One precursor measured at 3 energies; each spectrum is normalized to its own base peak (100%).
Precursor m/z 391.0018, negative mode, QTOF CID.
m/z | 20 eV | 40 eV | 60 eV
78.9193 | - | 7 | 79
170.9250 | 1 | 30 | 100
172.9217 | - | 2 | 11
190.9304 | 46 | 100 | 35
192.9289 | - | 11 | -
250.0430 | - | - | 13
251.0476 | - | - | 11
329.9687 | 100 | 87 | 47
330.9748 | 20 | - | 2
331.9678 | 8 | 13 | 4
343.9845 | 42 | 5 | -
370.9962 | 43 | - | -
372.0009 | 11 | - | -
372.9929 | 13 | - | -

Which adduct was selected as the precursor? [M-H]-
Elemental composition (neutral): C16H11BrF2N4O
Best-matching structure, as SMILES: c1(NC(=O)c2c(F)cc(Br)cc2F)nc(C)nn1-c1ccccc1
Name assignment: 4-bromo-2,6-difluoro-N-(3-methyl-1-phenyl-1H-1,2,4-triazol-5-yl)benzamide
